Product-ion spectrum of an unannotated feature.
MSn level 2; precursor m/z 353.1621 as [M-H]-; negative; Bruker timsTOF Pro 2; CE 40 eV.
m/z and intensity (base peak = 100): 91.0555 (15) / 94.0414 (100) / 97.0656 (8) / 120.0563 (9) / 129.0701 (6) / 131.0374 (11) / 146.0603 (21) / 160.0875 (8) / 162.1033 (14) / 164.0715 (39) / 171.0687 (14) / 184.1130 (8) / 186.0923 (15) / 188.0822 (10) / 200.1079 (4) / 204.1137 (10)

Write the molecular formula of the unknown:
C19H22N4O3
What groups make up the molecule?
carboxylic acid, amide, aniline nitrogen, benzene ring, piperidine
Give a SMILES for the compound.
O=C(O)CN(Cc1ccccc1)C(=O)C1CCN(c2cnccn2)CC1
